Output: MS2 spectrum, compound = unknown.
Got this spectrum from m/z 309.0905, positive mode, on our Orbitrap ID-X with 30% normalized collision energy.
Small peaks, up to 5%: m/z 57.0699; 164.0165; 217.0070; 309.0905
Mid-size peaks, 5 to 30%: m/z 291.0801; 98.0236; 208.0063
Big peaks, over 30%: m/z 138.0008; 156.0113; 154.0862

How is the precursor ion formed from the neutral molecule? [M+H]+
Elemental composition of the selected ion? C14H17N2O4S+
Assign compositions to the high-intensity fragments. 156.0113 C6H6NO2S+; 154.0862 C8H12NO2+; 138.0008 C6H4NOS+
Substructure-indicative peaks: 57.0699 = butyl cation
Based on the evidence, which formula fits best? C14H16N2O4S
What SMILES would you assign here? CCCCN1C(=O)CC(Sc2ncccc2C(=O)O)C1=O
Compound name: 2-[(1-butyl-2,5-dioxo-3-pyrrolidinyl)sulfanyl]nicotinic acid
